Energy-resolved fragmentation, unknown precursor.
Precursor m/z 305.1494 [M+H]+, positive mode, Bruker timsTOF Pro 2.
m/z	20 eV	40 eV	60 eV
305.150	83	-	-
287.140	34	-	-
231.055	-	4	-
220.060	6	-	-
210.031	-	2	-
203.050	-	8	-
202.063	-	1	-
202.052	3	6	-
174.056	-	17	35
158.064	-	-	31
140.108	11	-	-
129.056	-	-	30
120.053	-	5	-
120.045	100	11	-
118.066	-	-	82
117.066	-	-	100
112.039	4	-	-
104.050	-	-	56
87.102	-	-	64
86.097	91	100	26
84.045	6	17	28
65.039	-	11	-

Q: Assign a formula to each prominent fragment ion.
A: 287.140 C16H19N2O3+; 174.056 C10H8NO2+; 140.108 C8H14NO+; 120.045 C7H6NO+; 118.066 C8H8N+; 104.050 C7H6N+; 86.097 C5H12N+; 84.045 C4H6NO+
Q: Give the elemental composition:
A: C16H20N2O4
Q: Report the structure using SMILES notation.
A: CC(C)CN1CC(C(=O)Nc2cccc(C(=O)O)c2)CC1=O
